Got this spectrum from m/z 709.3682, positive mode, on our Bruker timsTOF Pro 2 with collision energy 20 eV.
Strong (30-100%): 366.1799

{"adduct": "[2M+Na]+", "neutral_mass": "343.1896", "formula": "C19H25N3O3", "fragments": "366.1799 C19H25N3NaO3+"}
